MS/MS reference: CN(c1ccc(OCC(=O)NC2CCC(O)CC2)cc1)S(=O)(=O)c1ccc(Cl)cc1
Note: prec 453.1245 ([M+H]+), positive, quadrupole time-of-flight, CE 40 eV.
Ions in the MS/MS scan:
MEDIUM: 106.066 [C7H8N+] 107.074 [C7H9N+] 138.092 [C8H12NO+] 139.100 [C8H13NO+] 156.102 [C8H14NO2+] 163.063 174.964 [C6H4ClO2S+] 310.032
STRONG: 81.070 [C6H9+] 122.061 [C7H8NO+] 179.082 [C9H11N2O2+]
Collision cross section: 220.0
